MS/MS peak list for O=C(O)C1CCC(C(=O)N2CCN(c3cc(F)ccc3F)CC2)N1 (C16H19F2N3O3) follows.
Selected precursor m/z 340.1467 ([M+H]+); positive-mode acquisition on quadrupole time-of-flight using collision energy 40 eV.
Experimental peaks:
199.105=1.00 | 114.056=0.85 | 156.063=0.38 | 68.050=0.11 | 294.142=0.06 | 197.090=0.05 | 96.045=0.04 | 251.100=0.03
